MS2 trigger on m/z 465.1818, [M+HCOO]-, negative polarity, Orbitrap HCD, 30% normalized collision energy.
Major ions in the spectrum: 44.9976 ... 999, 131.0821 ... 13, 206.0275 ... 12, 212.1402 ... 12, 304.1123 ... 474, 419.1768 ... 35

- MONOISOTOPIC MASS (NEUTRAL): 420.1831
- what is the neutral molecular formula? C20H28N4O4S
- Which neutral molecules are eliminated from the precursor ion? CH2O2 (formic acid from the adduct) to 419.1768
- Exam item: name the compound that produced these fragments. 1-(3-METHOXYPROPYL)-3-[1-(4-METHYL-1,1-DIOXIDO-5-PHENYL-3-ISOTHIAZOLYL)-4-PIPERIDINYL]UREA
- Putative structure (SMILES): N(C(=O)NCCCOC)C1CCN(C2=NS(=O)(=O)C(c3ccccc3)=C2C)CC1
